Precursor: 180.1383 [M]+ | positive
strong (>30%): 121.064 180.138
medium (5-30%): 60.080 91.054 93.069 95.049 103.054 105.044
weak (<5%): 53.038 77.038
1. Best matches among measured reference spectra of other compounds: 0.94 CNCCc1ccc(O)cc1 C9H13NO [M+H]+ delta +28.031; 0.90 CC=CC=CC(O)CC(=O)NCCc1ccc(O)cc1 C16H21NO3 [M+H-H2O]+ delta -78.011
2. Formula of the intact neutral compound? C11H18NO+
3. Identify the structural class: Benzenoids / Benzene and substituted derivatives
4. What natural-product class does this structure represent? Alkaloids > Tyrosine alkaloids > Phenylethylamines
5. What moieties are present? phenol, quaternary ammonium, benzene ring
6. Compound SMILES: C[N+](C)(C)CCc1ccc(O)cc1
7. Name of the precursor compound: Candicine
8. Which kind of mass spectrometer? Orbitrap ID-X
9. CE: NCE 20/30/60 merged
